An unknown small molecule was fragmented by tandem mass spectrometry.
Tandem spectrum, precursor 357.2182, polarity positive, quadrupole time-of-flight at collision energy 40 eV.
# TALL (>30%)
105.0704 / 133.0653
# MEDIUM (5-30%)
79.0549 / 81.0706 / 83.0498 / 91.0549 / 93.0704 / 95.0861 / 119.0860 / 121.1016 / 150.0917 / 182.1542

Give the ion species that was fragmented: [M+H]+. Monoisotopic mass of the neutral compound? 356.2100. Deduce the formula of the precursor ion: C21H29N2O3+. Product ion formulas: 182.1542 C11H20NO+; 133.0653 C9H9O+; 121.1016 C9H13+; 105.0704 C8H9+; 93.0704 C7H9+; 91.0549 C7H7+; 83.0498 C5H7O+; 79.0549 C6H7+. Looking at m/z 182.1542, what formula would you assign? C11H20NO+. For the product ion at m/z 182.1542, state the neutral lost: C10H9NO2. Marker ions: 91.0549 = benzyl/tropylium. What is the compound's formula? C21H28N2O3. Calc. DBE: 9. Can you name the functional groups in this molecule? urea, benzene ring. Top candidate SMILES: O=C(NC1COc2ccccc2C1)N1CC2(CCC2)C1C1CCOCC1. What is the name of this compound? N-(3,4-dihydro-2H-1-benzopyran-3-yl)-1-(oxan-4-yl)-2-azaspiro[3.3]heptane-2-carboxamide.
